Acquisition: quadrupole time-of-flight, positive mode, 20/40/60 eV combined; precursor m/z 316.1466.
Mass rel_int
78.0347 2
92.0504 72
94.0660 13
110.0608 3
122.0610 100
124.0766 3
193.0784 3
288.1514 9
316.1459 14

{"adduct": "[M+H]+", "formula": "C17H18FN3O2", "smiles": "COc1ncccc1CN1CCNC(=O)C1c1ccccc1F"}
